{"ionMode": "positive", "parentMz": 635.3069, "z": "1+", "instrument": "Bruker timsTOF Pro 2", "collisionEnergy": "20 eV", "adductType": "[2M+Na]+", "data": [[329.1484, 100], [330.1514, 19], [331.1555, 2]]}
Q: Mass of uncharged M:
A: 306.1580
Q: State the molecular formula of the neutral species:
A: C16H22N2O4
